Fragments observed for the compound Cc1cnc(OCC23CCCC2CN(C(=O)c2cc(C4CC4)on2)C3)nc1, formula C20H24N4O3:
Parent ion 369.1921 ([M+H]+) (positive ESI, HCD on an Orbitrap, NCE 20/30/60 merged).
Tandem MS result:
69.033|163
79.054|136 "C6H7+"
95.085|65 "C7H11+"
107.085|250 "C8H11+"
111.055|416 "C5H7N2O+"
124.112|52 "C8H14N+"
153.066|86 "C7H9N2O2+"
154.050|356
165.066|59 "C8H9N2O2+"
259.144|1000 "C15H19N2O2+"
260.140|51 "C14H18N3O2+"
369.192|200 "C20H25N4O3+"
